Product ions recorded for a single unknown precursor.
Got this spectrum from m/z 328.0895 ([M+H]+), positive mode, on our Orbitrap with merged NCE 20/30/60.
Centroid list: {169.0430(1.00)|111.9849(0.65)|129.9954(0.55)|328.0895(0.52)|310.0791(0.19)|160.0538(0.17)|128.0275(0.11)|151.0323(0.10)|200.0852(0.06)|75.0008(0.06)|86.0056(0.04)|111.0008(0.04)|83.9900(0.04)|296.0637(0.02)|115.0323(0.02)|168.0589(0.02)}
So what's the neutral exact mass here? 327.0824
Formula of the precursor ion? C12H18N5O2S2+
Note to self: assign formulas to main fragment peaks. 310.0791 C12H16N5OS2+; 200.0852 C8H14N3OS+; 169.0430 C7H9N2OS+; 160.0538 C5H10N3OS+; 151.0323 C7H7N2S+; 128.0275 C4H6N3S+; 111.9849 C4H2NOS+; 86.0056 C3H4NS+
Which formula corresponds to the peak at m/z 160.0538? C5H10N3OS+
In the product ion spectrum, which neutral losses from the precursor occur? H2O (water) to 310.0791
Neutral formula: C12H17N5O2S2
Calculate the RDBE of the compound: 7
Substructure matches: amide; methoxy; aniline nitrogen
Write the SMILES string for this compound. COCCc1nsc(NC(C)CNC(=O)c2ccsn2)n1
